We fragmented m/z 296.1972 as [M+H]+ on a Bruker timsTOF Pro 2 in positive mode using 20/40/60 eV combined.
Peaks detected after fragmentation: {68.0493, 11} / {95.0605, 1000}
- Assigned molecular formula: C15H25N3O3
- What's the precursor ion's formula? C15H26N3O3+
- Canonical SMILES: CC(C)CC1COCCN1C(=O)COCc1ccnn1C
